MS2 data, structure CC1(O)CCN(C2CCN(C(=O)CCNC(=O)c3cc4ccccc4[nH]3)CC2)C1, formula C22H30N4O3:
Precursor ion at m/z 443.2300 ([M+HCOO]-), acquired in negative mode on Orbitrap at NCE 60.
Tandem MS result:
Large [> 30 %]	41.9983 [CNO-]	159.0566 [C9H7N2O-]
Medium [5–30 %]	116.0507 [C8H6N-]
Small [≤ 5 %]	44.9979	141.0461 [C9H5N2-]
